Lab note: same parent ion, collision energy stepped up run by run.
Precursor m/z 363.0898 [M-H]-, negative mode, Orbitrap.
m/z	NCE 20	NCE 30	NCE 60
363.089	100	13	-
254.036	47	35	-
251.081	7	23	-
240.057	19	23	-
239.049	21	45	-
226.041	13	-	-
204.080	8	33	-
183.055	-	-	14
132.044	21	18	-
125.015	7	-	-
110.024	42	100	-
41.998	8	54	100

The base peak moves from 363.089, C21H16ClN2O2-, at the lowest energy to 41.998, CNO-, at the highest.
Q: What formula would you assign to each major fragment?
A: 41.998 CNO-
Q: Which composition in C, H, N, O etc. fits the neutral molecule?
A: C21H17ClN2O2
Q: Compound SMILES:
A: O=C(NCC(c1ccccc1Cl)c1c[nH]c2ccccc12)c1ccco1
